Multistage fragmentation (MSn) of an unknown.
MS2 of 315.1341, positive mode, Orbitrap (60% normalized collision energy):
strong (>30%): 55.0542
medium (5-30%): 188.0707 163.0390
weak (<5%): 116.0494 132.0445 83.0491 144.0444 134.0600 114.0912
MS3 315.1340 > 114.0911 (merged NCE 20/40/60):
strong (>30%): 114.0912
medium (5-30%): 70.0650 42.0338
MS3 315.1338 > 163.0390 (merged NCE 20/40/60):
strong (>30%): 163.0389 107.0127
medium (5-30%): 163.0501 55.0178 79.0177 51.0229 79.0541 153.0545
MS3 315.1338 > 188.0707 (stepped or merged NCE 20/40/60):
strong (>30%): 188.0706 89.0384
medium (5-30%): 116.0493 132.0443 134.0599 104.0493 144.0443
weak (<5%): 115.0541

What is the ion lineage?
C17H19N2O4+ -(C11H7NO3)-> C6H12NO+
C17H19N2O4+ -(C6H9NO2)-> C11H10NO2+
Question: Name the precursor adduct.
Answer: [M+H]+
Question: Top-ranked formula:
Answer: C17H18N2O4
Question: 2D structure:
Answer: C(=O)(NCc1cc(-c2ccc3c(c2)OCCO3)on1)C1CCC1
